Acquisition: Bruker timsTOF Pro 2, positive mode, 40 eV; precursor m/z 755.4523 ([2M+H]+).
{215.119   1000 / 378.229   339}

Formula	C22H27N5O
Fragments	378.229 C22H28N5O+; 215.119 C13H15N2O+
Groups	amide, tertiary amine, benzene ring, pyridine, indole, piperazine
Smiles	CN(C)CCn1cc(C(=O)N2CCN(c3ccccn3)CC2)c2ccccc21
